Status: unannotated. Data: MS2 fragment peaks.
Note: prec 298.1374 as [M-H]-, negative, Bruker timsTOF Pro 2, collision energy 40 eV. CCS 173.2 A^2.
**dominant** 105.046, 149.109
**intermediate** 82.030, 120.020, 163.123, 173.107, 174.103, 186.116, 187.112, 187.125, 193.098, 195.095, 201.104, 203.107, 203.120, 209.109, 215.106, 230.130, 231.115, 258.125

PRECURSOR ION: C14H18F2N3O2-
FORMULA: C14H19F2N3O2
SMILES: O=C(c1cc(C2CCCCC2)n[nH]1)N1CC(O)(C(F)F)C1
